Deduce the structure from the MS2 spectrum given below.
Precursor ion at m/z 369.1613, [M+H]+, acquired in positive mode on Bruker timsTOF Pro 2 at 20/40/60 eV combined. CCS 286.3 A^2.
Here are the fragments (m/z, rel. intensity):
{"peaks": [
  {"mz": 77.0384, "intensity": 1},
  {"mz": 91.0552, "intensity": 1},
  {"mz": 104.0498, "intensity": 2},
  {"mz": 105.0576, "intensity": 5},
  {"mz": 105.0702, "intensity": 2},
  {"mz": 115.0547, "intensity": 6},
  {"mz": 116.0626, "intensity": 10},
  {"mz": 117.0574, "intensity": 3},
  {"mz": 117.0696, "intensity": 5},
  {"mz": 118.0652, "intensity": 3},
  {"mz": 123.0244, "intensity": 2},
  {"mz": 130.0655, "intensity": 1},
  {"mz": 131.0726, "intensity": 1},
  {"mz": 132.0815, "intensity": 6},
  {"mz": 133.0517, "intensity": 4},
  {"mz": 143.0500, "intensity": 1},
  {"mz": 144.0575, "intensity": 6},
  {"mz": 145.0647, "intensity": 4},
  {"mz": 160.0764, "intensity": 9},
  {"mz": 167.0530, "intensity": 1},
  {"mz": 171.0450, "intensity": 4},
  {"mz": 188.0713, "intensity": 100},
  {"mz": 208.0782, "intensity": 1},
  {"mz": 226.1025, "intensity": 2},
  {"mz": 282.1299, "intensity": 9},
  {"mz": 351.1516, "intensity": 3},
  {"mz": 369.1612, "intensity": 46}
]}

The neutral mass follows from [M+H]+ as 369.1613 - 1.0073 = 368.1540 Da.
85 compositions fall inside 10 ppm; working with C21H21FN2O3 (+1.1 ppm; RDBE 12).
Proposed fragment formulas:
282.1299 C18H17FNO+, loss of C3H5NO2
145.0647 C10H9O+, loss of C11H13FN2O2
133.0517 C8H7NO+, loss of C13H15FNO2
117.0696 C9H9+, loss of C12H13FN2O3
117.0574 C8H7N+, loss of C13H15FNO3
115.0547 C9H7+, loss of C12H15FN2O3
105.0576 C7H7N+, loss of C14H15FNO3
It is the C21H21FN2O3 compound drawn as O=C1CCCc2cc(C(=O)N3CCOC(c4ccc(F)cc4)C3)ccc2N1.
